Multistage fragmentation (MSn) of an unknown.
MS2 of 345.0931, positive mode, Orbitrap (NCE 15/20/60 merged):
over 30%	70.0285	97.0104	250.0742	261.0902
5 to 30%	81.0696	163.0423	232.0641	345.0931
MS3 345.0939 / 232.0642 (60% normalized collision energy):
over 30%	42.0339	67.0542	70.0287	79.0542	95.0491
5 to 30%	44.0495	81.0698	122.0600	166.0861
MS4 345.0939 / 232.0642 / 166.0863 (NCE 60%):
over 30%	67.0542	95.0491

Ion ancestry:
C14H21N2O4S2+, minus C5H7NS gives C9H14NO4S+, minus H2O2S gives C9H12NO2+
1. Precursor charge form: [M+H]+
2. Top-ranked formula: C14H20N2O4S2
3. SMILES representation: O=C(NCc1cccs1)N1CCOC2(CCS(=O)(=O)CC2)C1
